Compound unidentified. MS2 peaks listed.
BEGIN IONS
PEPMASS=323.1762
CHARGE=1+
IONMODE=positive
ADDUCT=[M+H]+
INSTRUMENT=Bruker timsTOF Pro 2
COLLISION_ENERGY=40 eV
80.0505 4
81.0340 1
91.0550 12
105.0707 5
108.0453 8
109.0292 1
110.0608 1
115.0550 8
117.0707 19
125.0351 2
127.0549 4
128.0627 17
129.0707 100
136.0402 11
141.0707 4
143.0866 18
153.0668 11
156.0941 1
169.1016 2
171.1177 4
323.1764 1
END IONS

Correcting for [M+H]+, the parent compound comes out at 323.1762 - 1.0073 = 322.1689 Da.
Q: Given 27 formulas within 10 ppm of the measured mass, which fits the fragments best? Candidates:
C13H22N8S +0.3 ppm, 89%
C17H23FN2O3 -1.1 ppm, 100%
C20H22N2O2 +2.5 ppm, 100%
C17H26N2O2S -8.0 ppm, 100%
Fragment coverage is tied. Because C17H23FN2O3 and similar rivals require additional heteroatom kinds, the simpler C20H22N2O2 is chosen (+2.5 ppm; RDBE 11).
Identify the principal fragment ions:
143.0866 C11H11+, loss of C9H12N2O2
129.0707 C10H9+, loss of C10H14N2O2
128.0627 C10H8+, loss of C10H15N2O2
117.0707 C9H9+, loss of C11H14N2O2
91.0550 C7H7+, loss of C13H16N2O2; benzyl/tropylium
Identification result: 4-cyclopropyl-N-{tricyclo[8.2.1.0,3,8]trideca-3,5,7-trien-13-yl}-1,3-oxazole-5-carboxamide (C20H22N2O2) with SMILES c12ccccc1CC1CCC(C2)C1NC(=O)c1ocnc1C1CC1.
